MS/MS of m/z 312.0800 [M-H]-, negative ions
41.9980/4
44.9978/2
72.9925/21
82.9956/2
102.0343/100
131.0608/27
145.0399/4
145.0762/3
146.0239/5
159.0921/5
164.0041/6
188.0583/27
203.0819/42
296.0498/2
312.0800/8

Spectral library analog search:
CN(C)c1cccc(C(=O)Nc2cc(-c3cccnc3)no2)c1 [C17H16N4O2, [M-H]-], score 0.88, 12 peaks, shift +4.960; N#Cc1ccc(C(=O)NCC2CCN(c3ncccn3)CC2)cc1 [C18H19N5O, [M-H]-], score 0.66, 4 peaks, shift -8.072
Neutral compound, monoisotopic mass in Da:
313.0885
Candidate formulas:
C9H17F5NO3P (+2.1 ppm), C8H14ClF2N7O2 (+2.3 ppm), C16H15N3O2S (-3.9 ppm), C14H9F2N7 (-4.7 ppm); 26 CHNOPSFCl formulas within 5 ppm
Write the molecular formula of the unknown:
C16H15N3O2S
Which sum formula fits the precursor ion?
C16H14N3O2S-
Can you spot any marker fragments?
41.9980 = cyanate
Functional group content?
amide, aniline nitrogen, benzene ring, thiophene
Can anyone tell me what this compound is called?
4-(DIMETHYLAMINO)-N-[3-(THIOPHEN-2-YL)-1,2-OXAZOL-5-YL]BENZAMIDE
In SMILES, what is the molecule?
CN(C)c1ccc(C(=O)Nc2cc(-c3cccs3)no2)cc1
MS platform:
Orbitrap ID-X
CE:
45% (normalized)
